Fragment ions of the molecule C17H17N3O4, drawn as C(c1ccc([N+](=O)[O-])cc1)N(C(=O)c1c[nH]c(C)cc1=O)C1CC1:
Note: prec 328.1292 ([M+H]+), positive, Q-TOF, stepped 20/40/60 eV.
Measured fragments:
peakList = [(78.0476, 3, "C6H6+"), (80.0507, 7, "C5H6N+"), (92.0507, 8, "C6H6N+"), (106.0426, 3), (108.0453, 5, "C6H6NO+"), (136.0401, 100, "C7H6NO2+"), (193.0978, 39, "C10H13N2O2+"), (328.1297, 6, "C17H18N3O4+")]
CCS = 182.1
